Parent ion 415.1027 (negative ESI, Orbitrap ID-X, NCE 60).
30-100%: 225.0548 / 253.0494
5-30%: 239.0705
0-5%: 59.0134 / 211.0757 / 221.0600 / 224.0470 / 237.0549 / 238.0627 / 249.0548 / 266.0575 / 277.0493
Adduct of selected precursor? [M-H]-. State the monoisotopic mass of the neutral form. 416.1107. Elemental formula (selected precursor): C21H19O9-. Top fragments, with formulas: 253.0494 C15H9O4-; 239.0705 C15H11O3-; 225.0548 C14H9O3-. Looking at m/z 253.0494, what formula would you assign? C15H9O4-. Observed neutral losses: C6H10O5 (an anhydrohexose) to 253.0494. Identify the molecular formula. C21H20O9. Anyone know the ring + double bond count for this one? 12. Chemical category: Anthraquinones. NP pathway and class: Polyketides > Polycyclic aromatic polyketides > Anthraquinones and anthrones. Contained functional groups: ketone, phenol, alcohol, glycoside, benzene ring. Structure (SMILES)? c1(O)cccc2c1C(=O)c1c(OC3OC(CO)C(O)C(O)C3O)cc(C)cc1C2=O. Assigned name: Chrysophanein. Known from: Picramnia latifolia.
